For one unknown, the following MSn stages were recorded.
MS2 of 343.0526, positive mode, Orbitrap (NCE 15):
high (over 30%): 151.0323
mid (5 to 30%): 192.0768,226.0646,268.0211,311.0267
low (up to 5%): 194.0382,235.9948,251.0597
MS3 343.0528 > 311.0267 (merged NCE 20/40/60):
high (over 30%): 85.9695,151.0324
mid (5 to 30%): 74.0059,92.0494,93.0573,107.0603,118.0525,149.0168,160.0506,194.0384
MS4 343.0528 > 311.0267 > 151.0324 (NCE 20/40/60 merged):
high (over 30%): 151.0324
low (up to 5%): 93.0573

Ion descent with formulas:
C12H15N4O4S2+ -(CH4O)-> C11H11N4O3S2+ -(C4H4N2O3S)-> C7H7N2S+
{"adduct": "[M+H]+", "formula": "C12H14N4O4S2", "class": "Benzene and substituted derivatives", "smiles": "COC(=O)N=C(S)Nc1ccccc1NC(S)=NC(=O)OC"}
